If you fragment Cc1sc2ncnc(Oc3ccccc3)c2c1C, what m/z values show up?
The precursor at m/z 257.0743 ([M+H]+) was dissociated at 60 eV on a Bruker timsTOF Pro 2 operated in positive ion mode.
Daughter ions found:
Masse 65.039 Int. 24.9 C5H5+; Masse 67.042 Int. 3.5; Masse 77.039 Int. 100.0 C6H5+; Masse 80.050 Int. 4.8; Masse 82.065 Int. 11.1; Masse 84.003 Int. 2.9;
Masse 85.011 Int. 8.2; Masse 92.050 Int. 27.4; Masse 93.057 Int. 39.6; Masse 97.011 Int. 10.2; Masse 99.026 Int. 33.3; Masse 104.050 Int. 6.5;
Masse 109.011 Int. 11.1; Masse 126.038 Int. 28.8; Masse 154.033 Int. 16.4; Masse 181.043 Int. 4.1 C8H9N2OS+
Collision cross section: 157.8
